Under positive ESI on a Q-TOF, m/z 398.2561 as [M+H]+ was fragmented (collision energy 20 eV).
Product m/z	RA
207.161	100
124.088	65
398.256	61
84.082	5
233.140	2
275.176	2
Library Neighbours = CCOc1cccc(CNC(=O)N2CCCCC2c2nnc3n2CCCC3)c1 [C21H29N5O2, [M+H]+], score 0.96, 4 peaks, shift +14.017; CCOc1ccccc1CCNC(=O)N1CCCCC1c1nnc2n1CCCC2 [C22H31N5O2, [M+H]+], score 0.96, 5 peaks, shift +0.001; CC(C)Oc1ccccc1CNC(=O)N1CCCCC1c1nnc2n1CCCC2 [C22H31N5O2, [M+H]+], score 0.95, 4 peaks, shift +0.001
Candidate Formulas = C13H33FN9O2P (+2.4 ppm), C22H31N5O2 (+2.6 ppm), C17H32ClN9 (+4.8 ppm), C19H32F5N3 (-7.1 ppm); 36 CHNOPSFCl formulas within 10 ppm
Formula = C22H31N5O2
Diagnostic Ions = 84.082 = tetrahydropyridinium (piperidine type)
Groups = methoxy; urea; benzene ring; piperidine
Smiles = COc1ccc(C)cc1CCNC(=O)N1CCCCC1c1nnc2n1CCCC2
